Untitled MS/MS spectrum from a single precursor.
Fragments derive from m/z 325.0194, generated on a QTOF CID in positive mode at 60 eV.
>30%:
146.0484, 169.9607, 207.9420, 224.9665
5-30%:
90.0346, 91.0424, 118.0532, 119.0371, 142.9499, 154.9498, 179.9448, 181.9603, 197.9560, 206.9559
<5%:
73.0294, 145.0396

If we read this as [M+H]+, the neutral should be 325.0194 - 1.0073 = 324.0121 Da.
Elemental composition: C13H13BrN2O3, +3.6 ppm, RDBE 8.
Annotated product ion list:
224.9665 C8H6BrN2O+, loss of C5H8O2
207.9420 C8H3BrNO+, loss of C5H11NO2
206.9559 C8H4BrN2+, loss of C5H10O3
146.0484 C8H6N2O+, loss of C5H8BrO2
118.0532 C7H6N2+, loss of C6H8BrO3
Cleaved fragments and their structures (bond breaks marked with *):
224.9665 *n1cnc2cc(Br)ccc2c1=O
146.0484 *c1ccc2c(=O)n(*)cnc2c1
Pretty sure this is ethyl 3-(7-bromo-4-oxo-3,4-dihydroquinazolin-3-yl)propanoate, C13H13BrN2O3, SMILES CCOC(=O)CCn1cnc2cc(Br)ccc2c1=O.
